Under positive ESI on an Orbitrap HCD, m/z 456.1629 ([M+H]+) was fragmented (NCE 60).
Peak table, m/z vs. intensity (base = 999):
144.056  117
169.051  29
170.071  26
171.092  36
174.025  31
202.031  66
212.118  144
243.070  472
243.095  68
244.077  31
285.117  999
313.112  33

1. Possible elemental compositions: C21H25N7OS2 (-1.3 ppm), C22H26N5O2PS (+2.5 ppm), C17H34Cl2F2NO4P (-3.1 ppm), C11H26ClF3N9O3P (+4.3 ppm), C17H26Cl2F3N7 (-5.0 ppm); 113 CHNOPSFCl formulas within 5 ppm
2. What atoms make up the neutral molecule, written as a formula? C21H25N7OS2
3. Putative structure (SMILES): c12nc(SC(CC)C(=O)Nc3nnc(CCC)s3)nnc1c1ccccc1n2CCC
4. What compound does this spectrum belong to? N-(5-propyl-1,3,4-thiadiazol-2-yl)-2-[(5-propyl-5H-[1,2,4]triazino[5,6-b]indol-3-yl)sulfanyl]butanamide
